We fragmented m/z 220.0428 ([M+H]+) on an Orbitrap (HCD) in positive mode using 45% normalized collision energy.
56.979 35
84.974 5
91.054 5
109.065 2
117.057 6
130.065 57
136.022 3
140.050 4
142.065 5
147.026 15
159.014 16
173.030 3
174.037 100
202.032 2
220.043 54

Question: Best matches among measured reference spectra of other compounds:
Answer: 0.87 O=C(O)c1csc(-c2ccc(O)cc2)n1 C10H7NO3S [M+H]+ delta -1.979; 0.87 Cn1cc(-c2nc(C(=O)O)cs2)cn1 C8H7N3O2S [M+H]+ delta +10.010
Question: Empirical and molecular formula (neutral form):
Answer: C11H9NO2S
Question: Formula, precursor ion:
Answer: C11H10NO2S+
Question: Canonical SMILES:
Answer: c1cc(-c2nc(C(=O)O)cs2)ccc1C
Question: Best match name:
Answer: 2-(4-methylphenyl)-1,3-thiazole-4-carboxylic Acid
